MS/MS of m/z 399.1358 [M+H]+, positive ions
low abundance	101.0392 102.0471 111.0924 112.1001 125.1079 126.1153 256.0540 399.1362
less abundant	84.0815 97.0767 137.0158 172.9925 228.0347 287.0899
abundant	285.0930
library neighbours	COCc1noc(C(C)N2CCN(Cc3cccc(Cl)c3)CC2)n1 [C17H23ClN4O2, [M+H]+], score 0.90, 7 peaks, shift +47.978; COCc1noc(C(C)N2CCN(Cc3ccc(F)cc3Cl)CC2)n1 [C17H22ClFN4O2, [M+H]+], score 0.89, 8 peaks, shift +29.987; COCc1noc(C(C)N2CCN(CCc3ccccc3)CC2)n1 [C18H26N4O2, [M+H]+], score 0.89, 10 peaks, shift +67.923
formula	C18H24Cl2N4O2
fragments	285.0930 C14H19Cl2N2+; 228.0347 C11H12Cl2N+; 172.9925 C8H7Cl2+
rdbe	8
smiles	COCc1noc(C(C)N2CCN(CCc3ccc(Cl)c(Cl)c3)CC2)n1
instrument	Bruker timsTOF Pro 2
collision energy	stepped 20/40/60 eV
ccs	189.7
